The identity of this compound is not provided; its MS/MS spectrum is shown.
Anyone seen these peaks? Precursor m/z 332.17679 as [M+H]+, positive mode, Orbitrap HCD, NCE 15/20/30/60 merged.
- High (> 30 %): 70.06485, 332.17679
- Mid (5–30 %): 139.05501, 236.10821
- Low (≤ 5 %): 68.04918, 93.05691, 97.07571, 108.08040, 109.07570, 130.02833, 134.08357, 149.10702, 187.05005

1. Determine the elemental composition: C18H22FN3O2
2. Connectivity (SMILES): COc1ccc(CC(=O)N2CCCC2c2c(C)n[nH]c2C)cc1F
